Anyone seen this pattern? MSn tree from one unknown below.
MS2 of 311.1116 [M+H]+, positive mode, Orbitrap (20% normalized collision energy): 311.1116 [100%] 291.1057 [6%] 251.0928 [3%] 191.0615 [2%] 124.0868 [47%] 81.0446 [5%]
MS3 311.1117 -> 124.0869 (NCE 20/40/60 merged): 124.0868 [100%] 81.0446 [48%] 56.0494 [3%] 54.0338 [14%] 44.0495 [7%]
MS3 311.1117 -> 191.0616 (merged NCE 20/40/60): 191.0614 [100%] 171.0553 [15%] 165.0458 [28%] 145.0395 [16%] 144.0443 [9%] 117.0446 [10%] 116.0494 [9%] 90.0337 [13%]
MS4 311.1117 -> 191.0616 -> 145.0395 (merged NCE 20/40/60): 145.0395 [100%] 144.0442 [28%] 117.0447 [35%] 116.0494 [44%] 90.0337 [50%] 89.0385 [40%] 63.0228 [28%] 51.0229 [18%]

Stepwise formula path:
C14H14F3N4O+ -(C8H4F3NO)-> C6H10N3+
C14H14F3N4O+ -(C4H6F2N2)-> C10H8FN2O+ -(C2H3F)-> C8H5N2O+
Give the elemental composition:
C14H13F3N4O
In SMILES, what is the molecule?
O=C(Nc1ccccc1C(F)(F)F)N1CCn2cncc2C1
